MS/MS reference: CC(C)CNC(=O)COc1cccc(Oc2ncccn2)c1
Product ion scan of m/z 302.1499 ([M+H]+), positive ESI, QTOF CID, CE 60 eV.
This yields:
mz = np.array([77.0386,78.0336,97.0398,104.0497,117.0575,118.0648,130.0656,146.0605])
RelativeIntensity = np.array([1.00,0.23,0.16,0.40,0.34,0.33,0.40,0.45])
annotation = ["C6H5+","C5H4N+","C4H5N2O+","C7H6N+","C8H7N+","C8H8N+","","C9H8NO+"]
Ion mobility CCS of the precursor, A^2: 167.6
